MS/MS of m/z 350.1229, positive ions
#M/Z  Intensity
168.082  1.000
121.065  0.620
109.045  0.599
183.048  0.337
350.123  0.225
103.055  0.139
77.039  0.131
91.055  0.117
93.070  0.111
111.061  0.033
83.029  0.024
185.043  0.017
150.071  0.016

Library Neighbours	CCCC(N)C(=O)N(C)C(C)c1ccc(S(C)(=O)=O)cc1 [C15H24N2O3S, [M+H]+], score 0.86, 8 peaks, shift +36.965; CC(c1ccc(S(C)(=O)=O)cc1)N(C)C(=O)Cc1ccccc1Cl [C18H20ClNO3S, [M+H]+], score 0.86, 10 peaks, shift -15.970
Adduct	[M+H]+
Candidate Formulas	C18H18ClF2N3 (-0.3 ppm), C13H15F4N5O2 (-1.6 ppm), C18H20FNO3S (+2.4 ppm); 79 CHNOPSFCl formulas within 10 ppm
Formula	C18H20FNO3S
Fragments	183.048 C9H11O2S+, 168.082 C9H11FNO+, 111.061 C7H8F+, 109.045 C7H6F+, 103.055 C8H7+, 93.070 C7H9+, 91.055 C7H7+, 77.039 C6H5+
Diagnostic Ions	109.045 = fluorobenzyl; 91.055 = benzyl/tropylium; 77.039 = phenyl
Smiles	CC(c1ccc(S(C)(=O)=O)cc1)N(C)C(=O)Cc1cccc(F)c1
Name	2-(3-fluorophenyl)-N-[1-(4-methanesulfonylphenyl)ethyl]-N-methylacetamide
Instrument	Bruker timsTOF Pro 2
Collision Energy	stepped 20/40/60 eV
Ccs	189.0
